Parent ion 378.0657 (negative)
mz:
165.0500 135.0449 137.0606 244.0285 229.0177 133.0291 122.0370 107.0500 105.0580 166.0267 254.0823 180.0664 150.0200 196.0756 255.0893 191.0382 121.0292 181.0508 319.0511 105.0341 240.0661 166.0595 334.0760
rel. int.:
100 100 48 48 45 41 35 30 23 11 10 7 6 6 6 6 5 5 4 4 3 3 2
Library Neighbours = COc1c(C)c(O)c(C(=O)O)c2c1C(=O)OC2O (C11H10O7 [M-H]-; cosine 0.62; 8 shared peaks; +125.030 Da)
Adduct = [M-H]-
Candidate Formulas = C15H11F2N5O5 (+0.4 ppm), C15H17ClF3N3OS (-0.8 ppm), C17H17NO7S (+1.1 ppm), C15H11F6N3O2 (-6.8 ppm), C16H18ClN5S2 (+9.9 ppm); 152 CHNOPSFCl formulas within 10 ppm
Formula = C17H17NO7S
Fragments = 244.0285 C9H10NO5S-; 229.0177 C9H9O5S-; 137.0606 C8H9O2-; 135.0449 C8H7O2-; 133.0291 C8H5O2-; 122.0370 C7H6O2-; 107.0500 C7H7O-; 105.0580 C7H7N-
Smiles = COC(=O)c1ccc(S(=O)(=O)Nc2cccc(C(=O)O)c2C)c(OC)c1
Instrument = Bruker timsTOF Pro 2
Collision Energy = 40 eV
Ccs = 187.5
